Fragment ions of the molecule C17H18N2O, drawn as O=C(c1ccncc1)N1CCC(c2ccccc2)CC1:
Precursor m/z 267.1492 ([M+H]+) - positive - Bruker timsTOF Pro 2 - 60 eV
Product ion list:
115.0551 , 10 [C9H7+]; 96.0452 , 7 [C5H6NO+]; 94.0658 , 12 [C6H8N+]; 93.0581 , 7 [C6H7N+]; 91.0548 , 22 [C7H7+]; 80.0502 , 100 [C5H6N+]; 79.0426 , 14 [C5H5N+]; 78.0351 , 6 [C5H4N+]
